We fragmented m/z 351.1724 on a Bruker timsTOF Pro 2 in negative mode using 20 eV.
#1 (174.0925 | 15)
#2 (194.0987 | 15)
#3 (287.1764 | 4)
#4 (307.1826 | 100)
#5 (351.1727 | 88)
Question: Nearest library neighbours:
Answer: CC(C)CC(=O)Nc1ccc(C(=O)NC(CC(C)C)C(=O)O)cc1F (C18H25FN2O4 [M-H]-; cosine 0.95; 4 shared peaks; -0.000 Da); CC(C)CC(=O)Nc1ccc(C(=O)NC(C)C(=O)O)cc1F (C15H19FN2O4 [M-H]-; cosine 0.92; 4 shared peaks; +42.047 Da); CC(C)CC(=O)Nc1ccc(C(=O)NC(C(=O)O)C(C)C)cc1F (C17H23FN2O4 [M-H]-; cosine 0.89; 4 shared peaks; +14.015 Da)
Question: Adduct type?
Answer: [M-H]-
Question: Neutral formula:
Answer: C18H25FN2O4
Question: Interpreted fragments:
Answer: 307.1826 C17H24FN2O2-; 287.1764 C17H23N2O2-; 194.0987 C11H13FNO-; 174.0925 C11H12NO-
Question: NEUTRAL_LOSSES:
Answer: CO2 (carbon dioxide) to 307.1826
Question: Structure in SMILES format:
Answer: CCC(C)C(NC(=O)c1ccc(NC(=O)CC(C)C)c(F)c1)C(=O)O
Question: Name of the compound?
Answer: (2S,3S)-2-{[3-fluoro-4-(3-methylbutanamido)phenyl]formamido}-3-methylpentanoic acid
